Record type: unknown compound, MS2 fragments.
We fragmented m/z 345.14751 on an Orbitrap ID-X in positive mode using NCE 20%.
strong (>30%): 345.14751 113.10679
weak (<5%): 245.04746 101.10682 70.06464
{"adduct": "[M+H]+", "formula": "C18H21ClN4O", "smiles": "CN1CCN(CC(C#N)Cc2cc(-c3ccccc3Cl)on2)CC1"}
